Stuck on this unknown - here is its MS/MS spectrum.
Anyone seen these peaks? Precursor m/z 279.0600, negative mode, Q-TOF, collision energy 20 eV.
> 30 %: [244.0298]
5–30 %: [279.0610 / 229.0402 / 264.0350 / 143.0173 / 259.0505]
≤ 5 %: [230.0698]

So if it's [M-H]-, the molecule itself is 279.0600 + 1.0073 = 280.0673 Da.
Formula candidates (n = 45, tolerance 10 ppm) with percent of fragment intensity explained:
C13H10F2N2O3 +4.7 ppm, 99%
C9H9FN8S +6.4 ppm, 99%
C16H9FN2O2 +8.8 ppm, 99%
C13H10F2N2O3 or C9H9FN8S? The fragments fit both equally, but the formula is C13H10F2N2O3 (+4.7 ppm, RDBE 9).
Assigned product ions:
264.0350 C12H6F2N2O3-, loss of a methyl radical (CH3)
244.0298 C12H5FN2O3-, loss of CH4F
Cleaved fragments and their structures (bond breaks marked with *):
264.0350 *Oc1cc(F)c(NC(=O)c2ncccc2O)cc1F
The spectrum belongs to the C13H10F2N2O3 compound COc1cc(F)c(NC(=O)c2ncccc2O)cc1F.
